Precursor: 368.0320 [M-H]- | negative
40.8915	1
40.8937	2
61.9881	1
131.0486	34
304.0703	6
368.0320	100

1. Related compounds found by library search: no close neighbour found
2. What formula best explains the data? C15H10F3N3O3S
3. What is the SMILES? NS(=O)(=O)c1ccc(-c2noc(-c3ccc(C(F)(F)F)cc3)n2)cc1
4. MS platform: Orbitrap ID-X
5. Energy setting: NCE 20
